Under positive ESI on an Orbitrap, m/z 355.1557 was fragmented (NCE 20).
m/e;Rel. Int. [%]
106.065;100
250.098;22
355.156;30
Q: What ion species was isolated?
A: [M+H]+
Q: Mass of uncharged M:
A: 354.1481
Q: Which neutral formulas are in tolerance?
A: C22H18N4O (+1.0 ppm), C15H24F2O7 (-1.7 ppm), C16H25F3O3S (+2.2 ppm), C12H24FN4O5P (+4.5 ppm), C21H22O5 (+4.8 ppm); 36 CHNOPSFCl formulas within 5 ppm
Q: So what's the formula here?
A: C22H18N4O
Q: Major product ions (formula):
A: 250.098 C15H12N3O+, 106.065 C7H8N+
Q: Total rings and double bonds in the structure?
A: 16
Q: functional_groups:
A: amide, benzene ring, pyridine
Q: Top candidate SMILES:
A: O=C(NCCc1ccncc1)c1cc(-c2ccccn2)nc2ccccc12
